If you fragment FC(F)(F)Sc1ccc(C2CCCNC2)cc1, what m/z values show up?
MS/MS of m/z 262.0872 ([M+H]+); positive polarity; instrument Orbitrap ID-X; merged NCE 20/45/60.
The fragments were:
# Mass,rel. int.,Annotation
70.0648,4,C4H8N+
116.0617,12,C9H8+
122.0182,16,C7H6S+
129.0696,19,C10H9+
144.0931,12,C11H12+
191.0135,48,C8H6F3S+
202.0683,2,C12H12NS+
217.0292,2,C10H8F3S+
262.0871,100,C12H15F3NS+
